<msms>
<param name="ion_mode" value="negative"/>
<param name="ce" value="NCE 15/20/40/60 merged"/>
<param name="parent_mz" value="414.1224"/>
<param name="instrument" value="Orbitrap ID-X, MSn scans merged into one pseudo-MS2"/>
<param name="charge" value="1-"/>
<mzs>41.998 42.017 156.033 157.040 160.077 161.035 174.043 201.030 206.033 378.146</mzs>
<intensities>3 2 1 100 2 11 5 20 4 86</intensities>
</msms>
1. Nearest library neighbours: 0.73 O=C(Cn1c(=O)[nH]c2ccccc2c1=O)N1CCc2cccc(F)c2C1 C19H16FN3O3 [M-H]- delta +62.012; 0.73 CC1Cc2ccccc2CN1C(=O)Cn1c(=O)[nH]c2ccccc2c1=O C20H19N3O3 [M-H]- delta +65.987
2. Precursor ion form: [M+Cl]-
3. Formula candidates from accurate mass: C21H21N3O4 (-0.5 ppm), C21H27ClFNS (-1.8 ppm), C12H20F3N9S (+4.1 ppm), C20H24F2NO2P (+4.6 ppm); 45 CHNOPSFCl formulas within 5 ppm
4. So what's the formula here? C21H21N3O4
5. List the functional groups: amide, methoxy, benzene ring, pyrrolidine, pyrimidine
6. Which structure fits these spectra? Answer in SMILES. c1(C2CCCN2C(=O)Cn2c(=O)[nH]c3ccccc3c2=O)ccc(OC)cc1
